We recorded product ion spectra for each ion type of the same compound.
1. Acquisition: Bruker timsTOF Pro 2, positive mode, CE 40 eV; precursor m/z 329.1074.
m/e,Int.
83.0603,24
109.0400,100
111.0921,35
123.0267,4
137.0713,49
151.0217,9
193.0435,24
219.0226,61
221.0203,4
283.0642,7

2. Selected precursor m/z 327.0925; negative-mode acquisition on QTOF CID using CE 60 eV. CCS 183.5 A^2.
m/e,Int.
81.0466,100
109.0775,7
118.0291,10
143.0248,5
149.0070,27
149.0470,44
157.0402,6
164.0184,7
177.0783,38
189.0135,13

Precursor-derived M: 328.1001 from 329.1074 as [M+H]+; 328.0998 from 327.0925 as [M-H]-.
Q: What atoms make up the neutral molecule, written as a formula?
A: C16H16N4O2S
Q: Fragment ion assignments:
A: from the [M+H]+ precursor, 219.0226 C10H7N2O2S+; 193.0435 C9H9N2OS+; 137.0713 C7H9N2O+; 111.0921 C6H11N2+; 109.0400 C5H5N2O+
Q: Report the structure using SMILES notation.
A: CCn1nc(C)cc1C(=O)Nc1nc(-c2cccc(O)c2)cs1
